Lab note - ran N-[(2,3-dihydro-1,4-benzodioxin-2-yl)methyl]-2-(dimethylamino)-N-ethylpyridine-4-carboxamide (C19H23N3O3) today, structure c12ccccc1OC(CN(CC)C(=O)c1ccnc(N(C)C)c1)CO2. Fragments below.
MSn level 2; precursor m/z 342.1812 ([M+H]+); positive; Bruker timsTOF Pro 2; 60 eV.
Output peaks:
94.0660	16
107.0610	18
108.0687	12
121.0767	18
122.0844	100
151.1239	28
164.1189	19
178.0985	43
